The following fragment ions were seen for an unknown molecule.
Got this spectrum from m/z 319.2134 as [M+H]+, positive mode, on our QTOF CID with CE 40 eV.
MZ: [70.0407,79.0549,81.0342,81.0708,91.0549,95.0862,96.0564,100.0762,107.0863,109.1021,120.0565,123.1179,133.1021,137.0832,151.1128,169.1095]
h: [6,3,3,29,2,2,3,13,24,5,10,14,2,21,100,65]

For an [M+H]+ ion, the uncharged species has mass 319.2134 - 1.0073 = 318.2061 Da.
Only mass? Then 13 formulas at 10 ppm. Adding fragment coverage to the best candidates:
C17H26N4O2 +1.7 ppm, 100%
C14H27FN4O3 -1.9 ppm, 89%
C15H31N2O3P -3.5 ppm, 64%
C10H23FN10O +6.6 ppm, 97%
C14H30N4O2S -8.9 ppm, 89%
Of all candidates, C17H26N4O2 explains the product ions best (+1.7 ppm, RDBE 7).
Fragment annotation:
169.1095 C7H13N4O+, loss of C10H14O
151.1128 C10H15O+, loss of C7H12N4O
137.0832 C6H9N4+, loss of C11H18O2
123.1179 C9H15+, loss of C8H12N4O2
107.0863 C8H11+, loss of C9H16N4O2
100.0762 C5H10NO+, loss of C12H17N3O
81.0708 C6H9+, loss of C11H18N4O2
Solution: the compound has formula C17H26N4O2 and SMILES COC1CC(c2ncn[nH]2)N(C(=O)C=C2CCC(C)(C)CC2)C1.
